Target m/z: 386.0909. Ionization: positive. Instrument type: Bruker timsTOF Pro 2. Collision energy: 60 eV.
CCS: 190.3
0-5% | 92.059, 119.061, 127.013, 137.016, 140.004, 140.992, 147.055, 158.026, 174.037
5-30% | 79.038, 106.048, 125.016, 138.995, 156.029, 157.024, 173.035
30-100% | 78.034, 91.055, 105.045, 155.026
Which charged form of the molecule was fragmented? [M+H]+. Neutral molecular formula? C19H16ClN3O4. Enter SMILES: c12ccccn1c(=O)c(C(=O)NC(CC(=O)OC)c1ccc(Cl)cc1)cn2. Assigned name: methyl 3-(4-chlorophenyl)-3-({4-oxo-4H-pyrido[1,2-a]pyrimidin-3-yl}formamido)propanoate.
